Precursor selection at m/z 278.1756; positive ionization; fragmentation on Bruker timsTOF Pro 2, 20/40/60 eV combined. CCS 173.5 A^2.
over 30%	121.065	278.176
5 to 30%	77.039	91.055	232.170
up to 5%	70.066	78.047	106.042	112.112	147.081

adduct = [M+H]+
formula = C16H23NO3
smiles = COc1ccc(CCC2CCN(CC(=O)O)CC2)cc1
